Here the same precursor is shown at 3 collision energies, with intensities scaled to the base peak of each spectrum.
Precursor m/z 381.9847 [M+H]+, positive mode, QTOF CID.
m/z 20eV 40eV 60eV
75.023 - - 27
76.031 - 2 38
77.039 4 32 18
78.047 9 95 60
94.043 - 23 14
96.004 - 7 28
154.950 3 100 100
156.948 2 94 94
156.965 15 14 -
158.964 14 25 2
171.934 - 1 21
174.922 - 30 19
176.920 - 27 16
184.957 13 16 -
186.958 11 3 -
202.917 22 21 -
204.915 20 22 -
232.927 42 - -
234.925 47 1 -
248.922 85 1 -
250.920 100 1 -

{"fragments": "248.922 C7H6BrO3S+, 232.927 C7H6BrO2S+, 202.917 C6H4BrOS+, 174.922 C5H4BrS+, 156.965 C6H6Br+, 154.950 C6H4Br+, 78.047 C6H6+, 77.039 C6H5+", "formula": "C14H12BrN3O3S", "smiles": "COc1ccc(Br)cc1S(=O)(=O)n1nnc2cc(C)ccc21"}
